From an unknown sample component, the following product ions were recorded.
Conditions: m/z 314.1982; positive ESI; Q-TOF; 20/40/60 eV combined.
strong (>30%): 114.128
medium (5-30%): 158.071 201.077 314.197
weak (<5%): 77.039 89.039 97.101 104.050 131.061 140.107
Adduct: [M+H]+
Precursor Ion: C17H24N5O+
Fragments: 201.077 C10H9N4O+, 158.071 C9H8N3+, 114.128 C7H16N+, 104.050 C7H6N+, 77.039 C6H5+
Diagnostic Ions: 77.039 = phenyl
Formula: C17H23N5O
Rdbe: 9
Groups: urea; benzene ring; piperidine
Smiles: CC1CCN(C(=O)NCc2cccc(-n3cncn3)c2)C(C)C1
